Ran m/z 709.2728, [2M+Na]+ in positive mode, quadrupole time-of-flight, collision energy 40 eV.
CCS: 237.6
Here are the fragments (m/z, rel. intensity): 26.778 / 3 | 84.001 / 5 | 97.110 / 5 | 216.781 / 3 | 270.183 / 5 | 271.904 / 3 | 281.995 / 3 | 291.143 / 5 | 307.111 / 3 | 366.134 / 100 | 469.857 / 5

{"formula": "C19H21NO5", "smiles": "COc1ccc2cccc(CC(=O)N3CCOC(C(=O)OC)C3)c2c1", "name": "methyl 4-[2-(7-methoxynaphthalen-1-yl)acetyl]morpholine-2-carboxylate"}
